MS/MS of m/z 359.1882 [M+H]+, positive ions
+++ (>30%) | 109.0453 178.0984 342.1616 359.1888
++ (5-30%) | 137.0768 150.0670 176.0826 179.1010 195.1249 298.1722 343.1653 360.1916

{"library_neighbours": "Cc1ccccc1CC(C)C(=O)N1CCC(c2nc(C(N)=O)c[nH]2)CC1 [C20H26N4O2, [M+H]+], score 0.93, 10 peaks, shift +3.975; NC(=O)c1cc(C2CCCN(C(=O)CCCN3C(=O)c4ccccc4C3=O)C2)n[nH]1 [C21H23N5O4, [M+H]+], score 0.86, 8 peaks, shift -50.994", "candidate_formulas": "C19H23FN4O2 (+1.2 ppm), C20H32Cl2O (-5.9 ppm), C14H32ClN2O4P (+5.9 ppm), C14H30O10 (-8.3 ppm); 60 CHNOPSFCl formulas within 10 ppm", "formula": "C19H23FN4O2", "fragments": "342.1616 C19H21FN3O2+, 298.1722 C18H21FN3+, 137.0768 C9H10F+, 109.0453 C7H6F+", "neutral_losses": "H3N (ammonia) to 342.1616", "diagnostic_ions": "109.0453 = fluorobenzyl", "smiles": "CC(Cc1ccccc1F)C(=O)N1CCC(c2nc(C(N)=O)c[nH]2)CC1", "instrument": "Bruker timsTOF Pro 2", "collision_energy": "stepped 20/40/60 eV", "ccs": "179.4"}
